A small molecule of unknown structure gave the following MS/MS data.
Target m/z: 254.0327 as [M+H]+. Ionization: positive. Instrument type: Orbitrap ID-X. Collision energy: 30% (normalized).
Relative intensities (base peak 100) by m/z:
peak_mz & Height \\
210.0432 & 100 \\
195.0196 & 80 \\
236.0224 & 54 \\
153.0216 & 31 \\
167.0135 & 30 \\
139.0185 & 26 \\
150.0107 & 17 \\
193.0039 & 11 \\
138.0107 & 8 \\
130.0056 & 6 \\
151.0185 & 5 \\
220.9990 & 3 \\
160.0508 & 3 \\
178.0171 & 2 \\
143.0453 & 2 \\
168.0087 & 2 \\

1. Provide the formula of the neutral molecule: C10H8ClN3O3
2. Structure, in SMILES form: COc1cc(C(=O)O)n(-c2ncccc2Cl)n1
